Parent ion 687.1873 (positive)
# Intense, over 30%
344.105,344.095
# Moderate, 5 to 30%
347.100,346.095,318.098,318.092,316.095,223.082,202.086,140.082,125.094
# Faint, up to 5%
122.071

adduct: [2M+H]+
formula: C13H15F2N5O2S
rdbe: 8
groups: secondary amine; sulfonamide; benzene ring; pyrrolidine; aryl fluoride
smiles: Cc1cc(F)c(S(=O)(=O)NC2CNCC2n2ccnn2)cc1F
instrument: Bruker timsTOF Pro 2
collision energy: 40 eV
ccs: 239.5
